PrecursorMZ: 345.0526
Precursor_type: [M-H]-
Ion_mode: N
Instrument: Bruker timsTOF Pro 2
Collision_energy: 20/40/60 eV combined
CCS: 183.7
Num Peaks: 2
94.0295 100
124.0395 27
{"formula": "C14H13F3N2O3S", "fragments": "124.0395 C6H6NO2-; 94.0295 C5H4NO-", "smiles": "c1(C(=O)NC(C)c2csc(C(F)(F)F)c2)noc2c1COCC2"}
